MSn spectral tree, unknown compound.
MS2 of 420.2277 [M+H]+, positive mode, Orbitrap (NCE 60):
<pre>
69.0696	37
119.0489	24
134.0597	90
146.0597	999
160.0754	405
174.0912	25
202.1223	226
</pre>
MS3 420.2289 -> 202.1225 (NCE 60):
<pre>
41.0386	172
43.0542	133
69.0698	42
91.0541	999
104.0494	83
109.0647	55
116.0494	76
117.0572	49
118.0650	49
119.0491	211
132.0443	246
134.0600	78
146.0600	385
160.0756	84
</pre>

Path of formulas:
C25H30N3O3+ -(C12H14N2O2)-> C13H16NO+
Q: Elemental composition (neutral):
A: C25H29N3O3
Q: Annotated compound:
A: EiM08-27871
Q: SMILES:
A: COc1ccc2[nH]cc(CCNC(=O)C(CC(C)C)N3Cc4ccccc4C3=O)c2c1
